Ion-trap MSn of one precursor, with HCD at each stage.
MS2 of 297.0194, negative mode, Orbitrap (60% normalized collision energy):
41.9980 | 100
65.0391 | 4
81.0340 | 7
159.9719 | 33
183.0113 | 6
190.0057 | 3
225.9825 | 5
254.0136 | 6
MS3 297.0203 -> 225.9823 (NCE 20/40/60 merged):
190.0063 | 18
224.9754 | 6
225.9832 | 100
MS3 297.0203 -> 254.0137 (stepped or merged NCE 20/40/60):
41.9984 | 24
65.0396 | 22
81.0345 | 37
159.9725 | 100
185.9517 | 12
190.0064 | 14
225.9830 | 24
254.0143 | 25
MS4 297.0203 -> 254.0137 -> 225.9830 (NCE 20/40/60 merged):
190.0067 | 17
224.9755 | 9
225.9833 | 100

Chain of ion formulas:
C13H11Cl2N2O2- -(C3H5NO)-> C10H6Cl2NO-
C13H11Cl2N2O2- -(CHNO)-> C12H10Cl2NO- -(C2H4)-> C10H6Cl2NO-
1. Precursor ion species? [M-H]-
2. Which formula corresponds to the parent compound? C13H12Cl2N2O2
3. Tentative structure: C1(=O)NC(C)(C2CC2)C(=O)N1c1cc(Cl)cc(Cl)c1
